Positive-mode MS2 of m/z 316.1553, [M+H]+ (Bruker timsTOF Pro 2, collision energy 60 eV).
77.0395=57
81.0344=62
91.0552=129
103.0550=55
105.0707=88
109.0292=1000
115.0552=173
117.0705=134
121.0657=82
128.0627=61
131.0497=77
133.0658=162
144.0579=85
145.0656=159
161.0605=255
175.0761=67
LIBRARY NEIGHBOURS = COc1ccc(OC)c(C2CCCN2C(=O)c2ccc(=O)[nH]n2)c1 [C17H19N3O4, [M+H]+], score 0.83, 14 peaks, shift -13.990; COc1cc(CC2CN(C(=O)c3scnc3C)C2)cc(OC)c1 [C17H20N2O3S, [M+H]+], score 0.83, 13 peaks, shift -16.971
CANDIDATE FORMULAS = C9H23FN5O4P (+2.7 ppm), C18H21NO4 (+3.1 ppm), C13H22ClN5O2 (+5.8 ppm); 33 CHNOPSFCl formulas within 10 ppm
FORMULA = C18H21NO4
SMILES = COc1cc(CC2CN(C(=O)c3occc3C)C2)cc(OC)c1
